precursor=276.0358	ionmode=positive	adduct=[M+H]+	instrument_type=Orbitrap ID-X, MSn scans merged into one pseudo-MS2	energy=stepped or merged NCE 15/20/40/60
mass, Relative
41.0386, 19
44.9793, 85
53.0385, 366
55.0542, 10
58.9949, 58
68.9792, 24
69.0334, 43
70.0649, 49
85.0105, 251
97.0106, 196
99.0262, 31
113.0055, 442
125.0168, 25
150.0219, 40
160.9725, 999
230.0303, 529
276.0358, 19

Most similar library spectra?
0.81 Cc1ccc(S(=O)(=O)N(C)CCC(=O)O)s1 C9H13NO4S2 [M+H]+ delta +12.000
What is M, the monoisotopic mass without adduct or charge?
275.0286
Anyone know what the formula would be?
C10H13NO4S2
What's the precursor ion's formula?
C10H14NO4S2+
Class-specific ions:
70.0649 = pyrrolinium (proline/pyrrolidine immonium)
Molecular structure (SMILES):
Cc1ccc(S(=O)(=O)N2CCCC2C(=O)O)s1
